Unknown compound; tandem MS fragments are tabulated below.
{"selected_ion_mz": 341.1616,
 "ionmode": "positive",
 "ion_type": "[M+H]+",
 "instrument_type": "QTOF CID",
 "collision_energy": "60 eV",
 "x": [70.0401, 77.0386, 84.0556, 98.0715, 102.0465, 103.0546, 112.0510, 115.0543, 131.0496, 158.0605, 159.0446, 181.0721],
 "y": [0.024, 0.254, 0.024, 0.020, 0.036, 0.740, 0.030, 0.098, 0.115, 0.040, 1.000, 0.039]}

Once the [M+H]+ adduct is accounted for, M = 341.1616 - 1.0073 = 340.1543 Da.
We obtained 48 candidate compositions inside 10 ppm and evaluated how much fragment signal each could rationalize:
C11H20N10OS +0.3 ppm, 100%
C15H21FN4O4 -1.1 ppm, 100%
C18H20N4O3 +2.3 ppm, 100%
C16H25N2O4P -2.6 ppm, 100%
Rather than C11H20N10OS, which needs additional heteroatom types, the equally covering C18H20N4O3 is selected (+2.3 ppm, RDBE 11).
Main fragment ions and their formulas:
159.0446 C10H7O2+, loss of C8H14N4O
131.0496 C9H7O+, loss of C9H14N4O2
115.0543 C9H7+, loss of C9H14N4O3
103.0546 C8H7+, loss of C10H14N4O3
77.0386 C6H5+, loss of C12H16N4O3; phenyl
Product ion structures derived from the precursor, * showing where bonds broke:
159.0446 *C(=O)c1oc2ccccc2c1C
131.0496 *c1oc2ccccc2c1C
Structure: CCn1cnnc1C1CN(C(=O)c2oc3ccccc3c2C)CCO1 (C18H20N4O3).
